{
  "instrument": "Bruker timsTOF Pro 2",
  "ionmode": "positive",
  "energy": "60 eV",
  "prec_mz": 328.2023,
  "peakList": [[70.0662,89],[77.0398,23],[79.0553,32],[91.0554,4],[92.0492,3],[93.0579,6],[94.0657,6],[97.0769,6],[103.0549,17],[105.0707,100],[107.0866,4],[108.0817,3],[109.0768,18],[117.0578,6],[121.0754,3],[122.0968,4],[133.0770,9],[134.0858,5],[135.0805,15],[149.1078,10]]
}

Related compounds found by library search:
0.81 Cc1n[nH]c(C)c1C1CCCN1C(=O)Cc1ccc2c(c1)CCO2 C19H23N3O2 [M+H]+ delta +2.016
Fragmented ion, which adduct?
[M+H]+
Composition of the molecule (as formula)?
C19H25N3O2
Calculated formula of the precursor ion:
C19H26N3O2+
Key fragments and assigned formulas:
149.1078 C9H13N2+; 135.0805 C9H11O+; 109.0768 C6H9N2+; 105.0707 C8H9+; 103.0549 C8H7+; 79.0553 C6H7+; 77.0398 C6H5+; 70.0662 C4H8N+
Structural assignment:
COc1ccc(C)cc1CC(=O)N1CCCC1c1c(C)n[nH]c1C
